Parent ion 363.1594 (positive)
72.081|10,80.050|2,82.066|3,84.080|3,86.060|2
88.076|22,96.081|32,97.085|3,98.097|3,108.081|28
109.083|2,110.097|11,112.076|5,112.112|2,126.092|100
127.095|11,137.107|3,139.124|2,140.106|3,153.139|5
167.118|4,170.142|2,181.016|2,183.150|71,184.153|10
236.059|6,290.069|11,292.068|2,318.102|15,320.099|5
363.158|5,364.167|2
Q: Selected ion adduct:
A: [M+H]+
Q: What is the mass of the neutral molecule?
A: 362.1510
Q: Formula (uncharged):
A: C18H23ClN4O2
Q: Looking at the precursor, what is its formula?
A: C18H24ClN4O2+
Q: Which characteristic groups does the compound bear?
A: tertiary amine; benzene ring; piperidine; morpholine; pyrimidine; aryl chloride
Q: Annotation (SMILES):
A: CCN1CCC2OCCN(Cc3nc4ccc(Cl)cc4c(=O)[nH]3)C2C1
Q: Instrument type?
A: Bruker timsTOF Pro 2
Q: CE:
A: 40 eV
Q: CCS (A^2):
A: 183.7
